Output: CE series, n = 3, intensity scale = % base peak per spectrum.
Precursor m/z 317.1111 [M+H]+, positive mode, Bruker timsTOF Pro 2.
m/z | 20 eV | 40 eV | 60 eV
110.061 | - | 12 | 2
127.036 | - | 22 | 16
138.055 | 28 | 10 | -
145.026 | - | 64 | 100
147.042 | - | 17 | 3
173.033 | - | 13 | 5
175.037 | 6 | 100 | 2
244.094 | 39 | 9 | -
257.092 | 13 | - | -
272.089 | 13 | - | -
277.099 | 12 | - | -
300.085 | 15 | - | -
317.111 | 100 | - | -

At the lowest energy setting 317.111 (C14H16F3N2O3+) is the base peak; at the highest, 145.026 (C7H4F3+) is.
fragments	300.085 C14H13F3NO3+; 277.099 C14H14FN2O3+; 272.089 C13H13F3NO2+; 257.092 C14H13N2O3+; 244.094 C12H13F3NO+; 175.037 C8H6F3O+; 147.042 C7H6F3+; 145.026 C7H4F3+
formula	C14H15F3N2O3
smiles	NC(=O)C1CCN(C(=O)COc2cccc(C(F)(F)F)c2)C1
name	1-{2-[3-(trifluoromethyl)phenoxy]acetyl}pyrrolidine-3-carboxamide
